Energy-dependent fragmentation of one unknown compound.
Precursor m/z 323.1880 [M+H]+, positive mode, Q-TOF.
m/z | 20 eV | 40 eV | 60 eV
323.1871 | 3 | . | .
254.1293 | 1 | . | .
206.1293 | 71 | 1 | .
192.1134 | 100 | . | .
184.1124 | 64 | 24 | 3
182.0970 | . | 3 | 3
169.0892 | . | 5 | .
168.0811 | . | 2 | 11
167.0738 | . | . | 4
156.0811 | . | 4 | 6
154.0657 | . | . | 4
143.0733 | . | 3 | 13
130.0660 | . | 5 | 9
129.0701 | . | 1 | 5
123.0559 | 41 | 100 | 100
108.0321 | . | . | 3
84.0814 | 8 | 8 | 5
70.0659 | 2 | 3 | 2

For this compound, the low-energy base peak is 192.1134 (C10H14N3O+) and the high-energy base peak is 123.0559 (C6H7N2O+).
Question: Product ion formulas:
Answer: 206.1293 C11H16N3O+; 192.1134 C10H14N3O+; 184.1124 C13H14N+; 168.0811 C12H10N+; 143.0733 C10H9N+; 123.0559 C6H7N2O+
Question: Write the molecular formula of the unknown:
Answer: C19H22N4O
Question: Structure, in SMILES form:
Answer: CCc1cc(C(=O)N2CCCCC2c2cc3ccccc3[nH]2)[nH]n1
